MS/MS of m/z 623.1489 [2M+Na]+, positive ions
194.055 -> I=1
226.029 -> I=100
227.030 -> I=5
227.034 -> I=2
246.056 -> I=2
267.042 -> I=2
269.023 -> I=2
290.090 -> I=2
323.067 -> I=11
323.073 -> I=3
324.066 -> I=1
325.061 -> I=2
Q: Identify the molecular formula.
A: C13H12N6OS
Q: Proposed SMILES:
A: Cc1noc(CSc2nnc3n(C)c4ccccc4n23)n1
Q: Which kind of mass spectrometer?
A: Bruker timsTOF Pro 2
Q: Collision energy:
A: 60 eV
Q: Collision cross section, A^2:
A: 229.8
